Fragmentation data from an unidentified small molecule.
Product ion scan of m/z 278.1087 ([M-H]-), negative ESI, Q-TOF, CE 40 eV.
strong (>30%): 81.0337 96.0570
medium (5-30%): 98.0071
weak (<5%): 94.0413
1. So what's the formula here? C12H17N5OS
2. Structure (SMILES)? CCC(NC(=O)Nc1ccnn1C)c1nc(C)cs1
